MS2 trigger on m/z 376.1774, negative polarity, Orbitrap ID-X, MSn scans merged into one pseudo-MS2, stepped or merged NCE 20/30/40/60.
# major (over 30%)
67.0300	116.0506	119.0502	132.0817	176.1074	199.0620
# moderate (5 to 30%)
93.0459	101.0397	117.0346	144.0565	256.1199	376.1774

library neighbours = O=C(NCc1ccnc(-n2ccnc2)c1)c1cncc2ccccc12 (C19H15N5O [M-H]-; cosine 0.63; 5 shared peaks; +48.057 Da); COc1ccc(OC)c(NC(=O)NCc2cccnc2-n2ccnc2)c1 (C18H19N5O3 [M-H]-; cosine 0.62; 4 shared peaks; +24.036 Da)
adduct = [M-H]-
candidate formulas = C13H24F5N5O2 (-0.9 ppm), C21H23N5O2 (-1.3 ppm), C12H25FN9O2P (-1.6 ppm), C13H25ClFN9O (-2.1 ppm), C16H26F3N5S (-3.8 ppm); 30 CHNOPSFCl formulas within 5 ppm
formula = C21H23N5O2
smiles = CC1CN(C(=O)NCc2ccc(-n3ccnc3)nc2)CC(c2ccccc2)O1
